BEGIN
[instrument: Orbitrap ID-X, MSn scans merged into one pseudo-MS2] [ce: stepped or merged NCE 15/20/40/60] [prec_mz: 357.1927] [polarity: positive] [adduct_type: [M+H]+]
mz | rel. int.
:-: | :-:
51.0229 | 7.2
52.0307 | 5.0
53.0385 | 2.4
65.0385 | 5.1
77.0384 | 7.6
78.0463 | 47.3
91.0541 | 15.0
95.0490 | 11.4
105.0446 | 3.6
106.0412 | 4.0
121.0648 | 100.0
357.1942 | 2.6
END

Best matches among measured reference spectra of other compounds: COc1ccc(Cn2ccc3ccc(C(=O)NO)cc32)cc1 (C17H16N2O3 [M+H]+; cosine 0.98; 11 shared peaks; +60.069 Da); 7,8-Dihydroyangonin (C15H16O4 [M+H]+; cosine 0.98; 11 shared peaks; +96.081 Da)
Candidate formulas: C18H32Cl2F2 (+1.4 ppm), C19H24N4O3 (+1.6 ppm), C17H26F2N4S (+2.2 ppm); 25 CHNOPSFCl formulas within 5 ppm
State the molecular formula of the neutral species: C19H24N4O3
Major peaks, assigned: 121.0648 C8H9O+, 95.0490 C6H7O+, 91.0541 C7H7+, 78.0463 C6H6+, 77.0384 C6H5+
Deduced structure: COc1ccc(CNC(=O)N2CCCC(c3nc(C4CC4)no3)C2)cc1
